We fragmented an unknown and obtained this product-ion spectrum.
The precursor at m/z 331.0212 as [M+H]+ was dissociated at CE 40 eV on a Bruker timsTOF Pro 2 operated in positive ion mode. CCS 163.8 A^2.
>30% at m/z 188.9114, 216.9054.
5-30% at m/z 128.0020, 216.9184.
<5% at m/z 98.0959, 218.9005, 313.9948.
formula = C13H16BrClN2O
smiles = NCC1CCN(C(=O)c2cc(Cl)ccc2Br)CC1
